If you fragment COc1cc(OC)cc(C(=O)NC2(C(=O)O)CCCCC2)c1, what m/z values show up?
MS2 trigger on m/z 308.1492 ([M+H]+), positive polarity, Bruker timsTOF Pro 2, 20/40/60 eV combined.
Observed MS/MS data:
77.039 : 138 C6H5+
79.018 : 52 C5H3O+
92.026 : 48 C6H4O+
94.042 : 46 C6H6O+
98.097 : 135 C6H12N+
107.014 : 104
107.050 : 72 C7H7O+
109.065 : 34 C7H9O+
122.037 : 387 C7H6O2+
137.060 : 312 C8H9O2+
165.055 : 999 C9H9O3+
262.144 : 93 C15H20NO3+
CCS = 172.9
